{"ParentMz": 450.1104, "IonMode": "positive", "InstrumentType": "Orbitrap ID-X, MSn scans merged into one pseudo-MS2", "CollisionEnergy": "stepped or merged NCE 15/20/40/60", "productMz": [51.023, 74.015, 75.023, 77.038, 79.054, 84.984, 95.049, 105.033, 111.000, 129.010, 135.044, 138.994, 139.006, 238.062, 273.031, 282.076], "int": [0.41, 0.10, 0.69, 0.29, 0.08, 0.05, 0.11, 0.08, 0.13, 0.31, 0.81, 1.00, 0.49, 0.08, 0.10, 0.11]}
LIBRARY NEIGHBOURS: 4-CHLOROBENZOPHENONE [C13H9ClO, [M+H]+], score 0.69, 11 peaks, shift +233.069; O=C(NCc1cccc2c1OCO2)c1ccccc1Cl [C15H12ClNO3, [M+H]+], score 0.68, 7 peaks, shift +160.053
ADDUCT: [M+H]+
FORMULA: C25H20ClNO5
FRAGMENTS: 138.994 C7H4ClO+; 135.044 C8H7O2+; 111.000 C6H4Cl+; 77.038 C6H5+; 75.023 C6H3+
RDBE: 16
SMILES: O=C(c1ccc(Cl)cc1)C(C)C1(O)C(=O)N(Cc2ccc3c(c2)OCO3)c2ccccc21
